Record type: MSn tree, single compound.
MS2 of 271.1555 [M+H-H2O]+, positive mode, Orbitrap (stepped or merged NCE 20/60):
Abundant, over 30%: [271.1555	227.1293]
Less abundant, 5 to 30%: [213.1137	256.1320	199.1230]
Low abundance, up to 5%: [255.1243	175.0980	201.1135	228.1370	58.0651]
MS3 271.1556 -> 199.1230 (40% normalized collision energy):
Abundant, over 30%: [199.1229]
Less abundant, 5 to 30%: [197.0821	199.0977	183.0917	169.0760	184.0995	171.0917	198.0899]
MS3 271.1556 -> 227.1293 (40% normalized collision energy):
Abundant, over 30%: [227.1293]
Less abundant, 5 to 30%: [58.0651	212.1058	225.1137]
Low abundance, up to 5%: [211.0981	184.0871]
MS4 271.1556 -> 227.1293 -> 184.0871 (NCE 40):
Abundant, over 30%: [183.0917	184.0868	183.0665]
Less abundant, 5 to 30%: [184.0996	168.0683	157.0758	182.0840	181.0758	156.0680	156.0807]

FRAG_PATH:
C15H19N4O+ -(C2H4O)-> C13H15N4+ -(C2H5N)-> C11H10N3+
1. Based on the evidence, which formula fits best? C15H20N4O2
2. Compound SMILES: c1(-c2ccc(OC)cc2)[nH]ncc1C(=O)N(C)CCNC
